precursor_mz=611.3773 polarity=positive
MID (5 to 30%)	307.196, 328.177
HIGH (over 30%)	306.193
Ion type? [2M+H]+. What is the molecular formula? C15H23N5O2. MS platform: Bruker timsTOF Pro 2. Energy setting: 20 eV. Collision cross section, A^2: 236.2.
